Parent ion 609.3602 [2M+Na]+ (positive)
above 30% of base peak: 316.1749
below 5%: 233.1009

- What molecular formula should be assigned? C14H23N5O2
- SMILES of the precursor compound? CC(NC(=O)c1cn(C2CCNCC2)nn1)C1CCCO1
- Which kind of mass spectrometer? Bruker timsTOF Pro 2
- Collision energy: 20/40/60 eV combined
- Collision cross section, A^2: 265.5
